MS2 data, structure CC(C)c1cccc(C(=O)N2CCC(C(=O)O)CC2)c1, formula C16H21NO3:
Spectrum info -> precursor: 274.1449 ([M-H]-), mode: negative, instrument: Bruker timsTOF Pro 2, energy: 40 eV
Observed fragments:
s > 30 %	108.045 [C6H6NO-] 119.088 [C9H11-] 162.093 [C10H12NO-] 228.141 [C15H18NO-] 230.154 [C15H20NO-]
m 5–30 %	92.052 [C6H6N-] 110.061 [C6H8NO-] 147.081 [C10H11O-] 161.097 [C11H13O-] 174.092 [C11H12NO-] 175.112 [C12H15O-] 176.109 [C11H14NO-] 201.132 210.132 [C15H16N-] 213.116 [C14H15NO-] 274.147 [C16H20NO3-]
